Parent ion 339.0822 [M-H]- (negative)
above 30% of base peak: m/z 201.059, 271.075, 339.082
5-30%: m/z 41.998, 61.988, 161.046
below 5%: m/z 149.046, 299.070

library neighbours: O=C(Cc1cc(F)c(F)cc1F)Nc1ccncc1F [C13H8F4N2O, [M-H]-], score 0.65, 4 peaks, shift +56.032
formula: C15H15ClF2N4O
fragments: 271.075 C14H12ClN4-, 161.046 C7H5N4O-, 41.998 CNO-
smiles: Cn1ncc(NC(=O)N2CC(c3ccc(Cl)cc3)C2)c1C(F)F
instrument: Orbitrap ID-X
collision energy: NCE 20%
